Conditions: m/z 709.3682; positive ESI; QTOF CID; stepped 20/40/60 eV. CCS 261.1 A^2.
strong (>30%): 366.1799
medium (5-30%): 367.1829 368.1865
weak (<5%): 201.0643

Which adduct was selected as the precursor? [2M+Na]+. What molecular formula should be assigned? C19H25N3O3. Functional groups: amide, benzene ring. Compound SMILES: CCc1n[nH]c(=O)c(C(=O)Nc2cccc(COC(C)C)c2)c1CC. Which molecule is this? 5,6-diethyl-3-oxo-N-{3-[(propan-2-yloxy)methyl]phenyl}-2,3-dihydropyridazine-4-carboxamide.
